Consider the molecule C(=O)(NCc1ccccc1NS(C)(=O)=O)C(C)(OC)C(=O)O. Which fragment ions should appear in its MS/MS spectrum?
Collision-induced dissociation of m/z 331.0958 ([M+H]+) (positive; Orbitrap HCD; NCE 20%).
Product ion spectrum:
tall (>30%)	184.0424 [C8H10NO2S+]
medium (5-30%)	149.0706 [C8H9N2O+], 206.1048 [C11H14N2O2+], 252.1102 [C12H16N2O4+], 285.0903 [C12H17N2O4S+]
short (<5%)	114.0547 [C5H8NO2+], 160.0601 [C6H10NO4+]
